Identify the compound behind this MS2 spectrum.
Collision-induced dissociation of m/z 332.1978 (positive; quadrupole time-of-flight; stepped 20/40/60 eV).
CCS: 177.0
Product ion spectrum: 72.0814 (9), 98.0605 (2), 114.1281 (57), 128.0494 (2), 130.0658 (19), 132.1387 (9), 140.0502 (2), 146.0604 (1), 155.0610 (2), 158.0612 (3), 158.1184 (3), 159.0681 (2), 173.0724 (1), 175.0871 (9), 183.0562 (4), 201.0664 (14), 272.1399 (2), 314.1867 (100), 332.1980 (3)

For [M+H]+ the neutral molecule weighs 332.1978 - 1.0073 = 331.1905.
10 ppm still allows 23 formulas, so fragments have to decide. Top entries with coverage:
C11H25N9OS +0.7 ppm, 80%
C9H27FN7O3P +2.5 ppm, 89%
C18H25N3O3 +2.8 ppm, 98%
C14H29F3NO2P +5.2 ppm, 86%
The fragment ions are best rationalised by C18H25N3O3 (delta +2.8 ppm, RDBE 8).
With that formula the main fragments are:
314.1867 C18H24N3O2+, loss of water (H2O)
201.0664 C11H9N2O2+, loss of C7H17NO
175.0871 C10H11N2O+, loss of C8H15NO2
132.1387 C7H18NO+, loss of C11H8N2O2
130.0658 C9H8N+, loss of C9H18N2O3
114.1281 C7H16N+, loss of C11H10N2O3
72.0814 C4H10N+, loss of C14H16N2O3
Formula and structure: C18H25N3O3; CC(C)N(CC(C)(C)O)C(=O)NCc1cc(=O)[nH]c2ccccc12
